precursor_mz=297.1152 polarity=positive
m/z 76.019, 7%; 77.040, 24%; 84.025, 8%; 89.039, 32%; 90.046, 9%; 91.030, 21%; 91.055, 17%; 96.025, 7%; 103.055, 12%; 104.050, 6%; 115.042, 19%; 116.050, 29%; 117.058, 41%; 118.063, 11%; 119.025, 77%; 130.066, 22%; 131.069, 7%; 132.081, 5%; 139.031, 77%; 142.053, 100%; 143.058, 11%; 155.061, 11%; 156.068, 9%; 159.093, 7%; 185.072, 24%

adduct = [M+H]+
candidate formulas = C16H13FN4O (+2.0 ppm), C12H18F2O6 (+2.6 ppm), C12H21FO5S (-4.9 ppm), C11H19F2N2O3P (-7.5 ppm), C9H18FN4O4P (+10.0 ppm); 36 CHNOPSFCl formulas within 10 ppm
formula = C16H13FN4O
fragments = 185.072 C11H9N2O+, 139.031 C6H4FN2O+, 119.025 C6H3N2O+
groups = amide; benzene ring; pyridine; pyrazole; aryl fluoride
smiles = Cc1cc(C(=O)Nc2ccc(F)nc2)nn1-c1ccccc1
instrument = Bruker timsTOF Pro 2
collision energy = 60 eV
ccs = 174.7
